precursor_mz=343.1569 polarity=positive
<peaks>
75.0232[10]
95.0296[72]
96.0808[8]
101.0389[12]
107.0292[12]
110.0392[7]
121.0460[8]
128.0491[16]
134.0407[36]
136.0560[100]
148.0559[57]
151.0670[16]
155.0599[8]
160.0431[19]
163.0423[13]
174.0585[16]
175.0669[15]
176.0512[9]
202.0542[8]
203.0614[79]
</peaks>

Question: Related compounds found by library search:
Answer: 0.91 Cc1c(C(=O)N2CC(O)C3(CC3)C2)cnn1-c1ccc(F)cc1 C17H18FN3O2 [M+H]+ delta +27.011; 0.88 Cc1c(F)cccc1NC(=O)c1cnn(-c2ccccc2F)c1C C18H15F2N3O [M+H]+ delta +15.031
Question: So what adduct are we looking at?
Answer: [M+H]+
Question: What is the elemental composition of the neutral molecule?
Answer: C18H19FN4O2
Question: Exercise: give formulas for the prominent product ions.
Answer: 203.0614 C11H8FN2O+, 175.0669 C10H8FN2+, 174.0585 C10H7FN2+, 160.0431 C9H5FN2+, 95.0296 C6H4F+
Question: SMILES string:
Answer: Cc1c(C(=O)N2CCCC3C(=O)NCC32)cnn1-c1ccc(F)cc1
Question: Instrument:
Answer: Bruker timsTOF Pro 2
Question: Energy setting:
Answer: 60 eV
Question: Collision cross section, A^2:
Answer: 186.2
